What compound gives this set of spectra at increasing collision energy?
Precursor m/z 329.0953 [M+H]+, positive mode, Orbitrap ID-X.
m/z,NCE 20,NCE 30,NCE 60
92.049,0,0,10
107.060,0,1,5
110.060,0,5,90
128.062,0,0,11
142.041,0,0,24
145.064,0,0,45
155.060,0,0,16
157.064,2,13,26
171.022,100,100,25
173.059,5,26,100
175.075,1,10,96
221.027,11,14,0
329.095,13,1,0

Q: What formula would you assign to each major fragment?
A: 221.027 C11H9O3S+; 171.022 C6H7N2O2S+; 145.064 C10H9O+; 128.062 C10H8+
Q: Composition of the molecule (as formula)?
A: C17H16N2O3S
Q: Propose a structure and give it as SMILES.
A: COc1ccc(S(=O)(=O)NCc2ccccn2)c2ccccc12
Q: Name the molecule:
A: 4-methoxy-N-[(pyridin-2-yl)methyl]naphthalene-1-sulfonamide
